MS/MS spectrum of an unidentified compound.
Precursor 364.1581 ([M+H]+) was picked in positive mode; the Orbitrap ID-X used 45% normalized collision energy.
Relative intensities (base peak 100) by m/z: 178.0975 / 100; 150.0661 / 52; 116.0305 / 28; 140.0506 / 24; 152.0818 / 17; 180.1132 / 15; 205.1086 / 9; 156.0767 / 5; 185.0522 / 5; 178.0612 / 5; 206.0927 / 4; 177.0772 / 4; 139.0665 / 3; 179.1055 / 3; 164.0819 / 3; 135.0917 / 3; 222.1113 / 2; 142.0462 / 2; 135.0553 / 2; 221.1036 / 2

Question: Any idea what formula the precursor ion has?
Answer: C17H20F2N5O2+
Question: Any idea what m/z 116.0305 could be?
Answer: C5H4F2N+
Question: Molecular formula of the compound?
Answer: C17H19F2N5O2
Question: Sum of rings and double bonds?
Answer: 10
Question: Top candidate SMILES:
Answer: CCn1nc2c(cc1=O)CN(C(=O)NC(C)c1c(F)cncc1F)CC2
